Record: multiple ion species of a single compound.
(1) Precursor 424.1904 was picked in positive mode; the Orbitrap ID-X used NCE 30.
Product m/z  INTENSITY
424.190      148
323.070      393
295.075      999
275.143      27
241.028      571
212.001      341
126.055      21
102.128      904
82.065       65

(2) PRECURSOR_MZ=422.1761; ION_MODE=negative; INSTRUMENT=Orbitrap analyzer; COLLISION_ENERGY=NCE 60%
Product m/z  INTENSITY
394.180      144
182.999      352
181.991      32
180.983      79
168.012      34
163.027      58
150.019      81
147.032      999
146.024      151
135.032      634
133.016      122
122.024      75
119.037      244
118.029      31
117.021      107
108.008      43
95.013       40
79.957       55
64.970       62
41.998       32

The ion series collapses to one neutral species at 423.1831 from 424.1904 as [M+H]+; 423.1834 from 422.1761 as [M-H]-.
MolecularFormula: C20H29N3O5S. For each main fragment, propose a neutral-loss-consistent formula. from the [M+H]+ precursor, 323.070 C14H15N2O5S+, 295.075 C13H15N2O4S+, 241.028 C9H9N2O4S+, 212.001 C8H6NO4S+, 102.128 C6H16N+. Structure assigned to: 1-[(3-oxo-3,4-dihydro-2H-1,4-benzoxazin-6-yl)sulfonyl]-N,N-dipropylpiperidine-4-carboxamide. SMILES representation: CCCN(CCC)C(=O)C1CCN(S(=O)(=O)c2ccc3c(c2)NC(=O)CO3)CC1.
